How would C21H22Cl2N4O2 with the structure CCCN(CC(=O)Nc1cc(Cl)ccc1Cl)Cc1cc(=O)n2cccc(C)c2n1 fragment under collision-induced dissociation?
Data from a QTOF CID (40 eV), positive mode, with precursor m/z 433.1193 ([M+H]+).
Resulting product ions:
major, >30%: 136.076, 173.072, 244.145
moderate, 5-30%: 108.081, 109.077, 133.077, 145.077, 175.087, 187.088, 188.085, 202.098, 216.150, 231.138
minor, <5%: 92.050, 188.119, 213.103
